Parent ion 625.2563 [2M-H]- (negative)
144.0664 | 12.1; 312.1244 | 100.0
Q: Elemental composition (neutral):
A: C18H19NO4
Q: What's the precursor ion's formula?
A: C36H37N2O8-
Q: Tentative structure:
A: O=C(O)CC1COCCN1C(=O)Cc1ccc2ccccc2c1
Q: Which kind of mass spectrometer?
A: Bruker timsTOF Pro 2
Q: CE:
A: 20 eV
Q: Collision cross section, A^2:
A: 244.9
